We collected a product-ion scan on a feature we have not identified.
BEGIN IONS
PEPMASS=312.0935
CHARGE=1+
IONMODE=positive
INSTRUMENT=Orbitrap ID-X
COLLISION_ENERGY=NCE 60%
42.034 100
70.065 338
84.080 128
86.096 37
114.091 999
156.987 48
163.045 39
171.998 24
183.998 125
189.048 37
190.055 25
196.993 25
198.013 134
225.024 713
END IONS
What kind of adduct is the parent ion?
[M+H]+
Anyone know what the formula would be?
C14H18ClN3OS
Elucidated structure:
Cc1cc(Cl)cc2sc(NCCN3CCOCC3)nc12
